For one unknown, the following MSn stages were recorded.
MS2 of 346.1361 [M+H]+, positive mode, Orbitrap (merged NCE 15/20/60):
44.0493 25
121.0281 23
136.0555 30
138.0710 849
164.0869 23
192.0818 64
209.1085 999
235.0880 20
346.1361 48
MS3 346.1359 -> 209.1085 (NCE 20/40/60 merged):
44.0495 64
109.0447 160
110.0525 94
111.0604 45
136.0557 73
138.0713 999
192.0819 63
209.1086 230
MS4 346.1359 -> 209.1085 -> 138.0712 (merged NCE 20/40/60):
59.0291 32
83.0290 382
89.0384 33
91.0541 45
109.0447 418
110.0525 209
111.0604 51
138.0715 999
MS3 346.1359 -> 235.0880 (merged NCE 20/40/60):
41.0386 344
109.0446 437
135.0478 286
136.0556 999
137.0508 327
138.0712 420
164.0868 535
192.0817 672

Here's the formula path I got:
C18H18F2N3O2+ -(C7H4FNO)-> C11H14FN2O+ -(C3H5NO)-> C8H9FN+
C18H18F2N3O2+ -(C6H6FN)-> C12H12FN2O2+
- Predicted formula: C18H17F2N3O2
- Title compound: 3-[1-(4-FLUORO-3-METHYLPHENYL)-2-OXOPYRROLIDIN-3-YL]-1-(4-FLUOROPHENYL)UREA
- SMILES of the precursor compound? Cc1cc(N2CCC(NC(=O)Nc3ccc(F)cc3)C2=O)ccc1F
